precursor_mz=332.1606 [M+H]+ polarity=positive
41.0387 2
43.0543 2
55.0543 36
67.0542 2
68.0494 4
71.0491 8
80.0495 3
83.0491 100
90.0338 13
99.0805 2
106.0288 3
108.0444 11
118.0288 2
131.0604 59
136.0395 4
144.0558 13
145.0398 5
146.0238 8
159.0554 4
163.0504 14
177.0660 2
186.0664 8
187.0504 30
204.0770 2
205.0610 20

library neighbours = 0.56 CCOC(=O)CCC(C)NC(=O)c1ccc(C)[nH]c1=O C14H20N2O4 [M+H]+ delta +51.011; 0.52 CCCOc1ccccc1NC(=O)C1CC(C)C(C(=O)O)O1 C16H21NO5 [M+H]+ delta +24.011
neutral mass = 331.1532
formula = C17H21N3O4
groups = amide; pyridine; pyrimidine
smiles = CCOC1COCCC1NC(=O)c1cccn2c(=O)cc(C)nc12
instrument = Orbitrap ID-X
collision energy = NCE 60
